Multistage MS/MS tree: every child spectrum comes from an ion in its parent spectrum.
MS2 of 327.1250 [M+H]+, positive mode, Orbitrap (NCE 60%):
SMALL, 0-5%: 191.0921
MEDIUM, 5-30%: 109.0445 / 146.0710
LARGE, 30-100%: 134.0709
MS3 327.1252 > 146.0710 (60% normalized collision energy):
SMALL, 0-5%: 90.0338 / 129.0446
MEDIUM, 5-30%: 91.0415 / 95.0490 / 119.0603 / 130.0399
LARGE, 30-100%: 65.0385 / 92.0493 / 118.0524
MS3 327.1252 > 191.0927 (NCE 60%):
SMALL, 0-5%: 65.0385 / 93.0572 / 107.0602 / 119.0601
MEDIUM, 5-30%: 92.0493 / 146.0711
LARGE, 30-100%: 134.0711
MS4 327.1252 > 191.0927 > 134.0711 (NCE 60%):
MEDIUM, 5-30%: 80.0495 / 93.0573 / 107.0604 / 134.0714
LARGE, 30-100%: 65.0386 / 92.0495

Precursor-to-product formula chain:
C17H16FN4O2+ -(C9H8FNO2)-> C8H8N3+
C17H16FN4O2+ -(C8H5FO)-> C9H11N4O+ -(C2H3NO)-> C7H8N3+
1. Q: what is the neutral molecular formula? C17H15FN4O2
2. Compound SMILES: O=C(Cc1ccccc1F)NCC(=O)Nc1nc2ccccc2[nH]1
3. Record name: N-{[(1H-1,3-BENZODIAZOL-2-YL)CARBAMOYL]METHYL}-2-(2-FLUOROPHENYL)ACETAMIDE
